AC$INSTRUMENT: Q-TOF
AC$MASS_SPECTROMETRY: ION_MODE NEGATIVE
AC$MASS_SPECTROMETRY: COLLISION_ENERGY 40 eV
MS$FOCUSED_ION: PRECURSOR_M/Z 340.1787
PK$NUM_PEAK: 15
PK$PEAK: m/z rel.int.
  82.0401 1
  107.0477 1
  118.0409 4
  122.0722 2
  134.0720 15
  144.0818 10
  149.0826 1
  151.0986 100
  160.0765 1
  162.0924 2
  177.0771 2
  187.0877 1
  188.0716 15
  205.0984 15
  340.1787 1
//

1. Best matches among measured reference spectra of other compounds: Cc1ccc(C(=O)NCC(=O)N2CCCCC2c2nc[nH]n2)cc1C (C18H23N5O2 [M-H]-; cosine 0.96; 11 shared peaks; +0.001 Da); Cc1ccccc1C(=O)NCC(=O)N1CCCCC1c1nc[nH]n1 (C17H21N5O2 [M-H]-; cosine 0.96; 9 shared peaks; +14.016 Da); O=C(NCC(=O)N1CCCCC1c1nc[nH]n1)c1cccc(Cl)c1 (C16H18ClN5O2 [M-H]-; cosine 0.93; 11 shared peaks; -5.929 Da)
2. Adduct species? [M-H]-
3. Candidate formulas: C18H23N5O2 (+2.3 ppm), C15H27ClF3N3 (+4.2 ppm), C10H27N7O4S (+4.3 ppm), C11H28N5O5P (+9.3 ppm); 32 CHNOPSFCl formulas within 10 ppm
4. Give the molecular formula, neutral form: C18H23N5O2
5. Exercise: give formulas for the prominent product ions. 188.0716 C11H10NO2-, 151.0986 C7H11N4-, 134.0720 C7H8N3-
6. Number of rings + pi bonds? 10
7. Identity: 3,5-dimethyl-N-{2-oxo-2-[2-(1H-1,2,4-triazol-3-yl)piperidin-1-yl]ethyl}benzamide
8. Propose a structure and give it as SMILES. Cc1cc(C)cc(C(=O)NCC(=O)N2CCCCC2c2nc[nH]n2)c1
